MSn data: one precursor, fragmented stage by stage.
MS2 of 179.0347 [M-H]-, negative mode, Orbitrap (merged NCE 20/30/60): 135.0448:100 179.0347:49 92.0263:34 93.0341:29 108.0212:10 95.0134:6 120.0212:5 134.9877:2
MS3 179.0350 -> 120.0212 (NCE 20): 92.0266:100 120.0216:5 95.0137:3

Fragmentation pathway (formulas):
C9H7O4- -(C2H3O2)-> C7H4O2-
Formula	C9H8O4
Class	Organooxygen compounds / Carbonyl compounds
Name	5-Acetylsalicylic acid
Smiles	CC(=O)c1ccc(O)c(C(=O)O)c1
